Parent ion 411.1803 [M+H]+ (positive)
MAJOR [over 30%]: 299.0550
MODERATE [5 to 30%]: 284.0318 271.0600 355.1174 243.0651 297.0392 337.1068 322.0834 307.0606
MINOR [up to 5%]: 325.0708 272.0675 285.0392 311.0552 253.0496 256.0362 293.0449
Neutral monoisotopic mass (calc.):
410.1729
Possible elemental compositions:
C24H26O6 (+0.2 ppm), C16H30N2O8S (+1.8 ppm), C18H27FN6S2 (+1.8 ppm); 68 CHNOPSFCl formulas within 5 ppm
Formula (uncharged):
C24H26O6
Observed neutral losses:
C4H8 (butene) to 355.1174
Class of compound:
Benzopyrans
Which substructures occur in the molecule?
phenol, methoxy, benzene ring, prenyl
2D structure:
COc1c(O)cc2oc3cc4c(c(O)c3c(=O)c2c1CC=C(C)C)CCC(C)(C)O4
Record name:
3-isomangostin
Has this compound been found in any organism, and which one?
Garcinia mangostana, Garcinia morella, Garcinia dulcis
Instrument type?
Orbitrap ID-X
Which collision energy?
NCE 60%
